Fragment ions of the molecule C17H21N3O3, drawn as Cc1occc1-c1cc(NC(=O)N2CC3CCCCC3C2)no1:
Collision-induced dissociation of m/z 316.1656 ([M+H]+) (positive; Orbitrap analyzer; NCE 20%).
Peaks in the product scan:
-----
109.0284 -> I=15.0
109.1011 -> I=10.1
126.1276 -> I=19.1
135.0804 -> I=8.9
152.1069 -> I=60.5
186.1026 -> I=3.4
191.0451 -> I=9.7
208.0717 -> I=3.8
220.0718 -> I=3.8
316.1656 -> I=100.0
-----
